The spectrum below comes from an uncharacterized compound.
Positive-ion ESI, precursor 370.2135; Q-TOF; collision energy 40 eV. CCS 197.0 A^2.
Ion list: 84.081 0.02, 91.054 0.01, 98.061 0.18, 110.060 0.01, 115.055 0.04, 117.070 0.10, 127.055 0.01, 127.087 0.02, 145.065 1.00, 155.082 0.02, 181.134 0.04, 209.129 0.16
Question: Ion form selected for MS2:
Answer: [M+H]+
Question: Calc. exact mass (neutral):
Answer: 369.2052
Question: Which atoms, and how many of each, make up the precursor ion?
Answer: C21H28N3O3+
Question: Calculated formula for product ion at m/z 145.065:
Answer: C10H9O+
Question: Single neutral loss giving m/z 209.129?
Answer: C10H11NO
Question: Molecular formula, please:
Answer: C21H27N3O3
Question: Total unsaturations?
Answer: 10
Question: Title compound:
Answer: N-[1-(1-benzofuran-2-yl)ethyl]-1-(pyrrolidine-1-carbonyl)piperidine-3-carboxamide
Question: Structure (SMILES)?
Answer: c1c(C(C)NC(=O)C2CCCN(C(=O)N3CCCC3)C2)oc2ccccc12
